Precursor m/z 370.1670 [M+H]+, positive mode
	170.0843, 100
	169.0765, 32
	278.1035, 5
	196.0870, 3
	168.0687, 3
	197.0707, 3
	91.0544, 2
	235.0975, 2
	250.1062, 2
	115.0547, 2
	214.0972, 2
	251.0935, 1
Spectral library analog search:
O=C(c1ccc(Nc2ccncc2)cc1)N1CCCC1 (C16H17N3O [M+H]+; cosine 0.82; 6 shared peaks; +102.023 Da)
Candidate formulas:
C14H21ClFN9 (+1.3 ppm), C12H25F5N3O2P (-2.0 ppm), C22H19N5O (+2.1 ppm), C15H28FNO6S (-6.5 ppm); 60 CHNOPSFCl formulas within 10 ppm
Write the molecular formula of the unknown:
C22H19N5O
Precursor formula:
C22H20N5O+
Tentative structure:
O=C(Nc1ccn(Cc2ccccc2)n1)c1ccc(Nc2ccncc2)cc1
What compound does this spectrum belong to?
N-(1-benzyl-1H-pyrazol-3-yl)-4-[(pyridin-4-yl)amino]benzamide
Instrument:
Bruker timsTOF Pro 2
Energy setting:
60 eV
Collision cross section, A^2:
209.5
